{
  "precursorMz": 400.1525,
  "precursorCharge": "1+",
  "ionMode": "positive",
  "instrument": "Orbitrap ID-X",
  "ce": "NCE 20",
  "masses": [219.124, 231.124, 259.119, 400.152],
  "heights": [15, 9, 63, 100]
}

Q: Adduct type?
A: [M+H]+
Q: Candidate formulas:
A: C15H27F2N3O3S2 (-2.4 ppm), C20H22ClN5O2 (-2.5 ppm), C14H27Cl2N5O4 (+3.0 ppm), C21H25N3OS2 (+3.3 ppm), C20H27ClFNO2S (+4.3 ppm); 62 CHNOPSFCl formulas within 5 ppm
Q: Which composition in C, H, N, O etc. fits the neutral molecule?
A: C20H22ClN5O2
Q: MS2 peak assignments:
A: 259.119 C13H15N4O2+, 231.124 C12H15N4O+, 219.124 C11H15N4O+
Q: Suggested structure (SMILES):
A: c1cccc(CNC(=O)Cn2c(-n3nc(C)cc3C)nc(C)c(C)c2=O)c1Cl
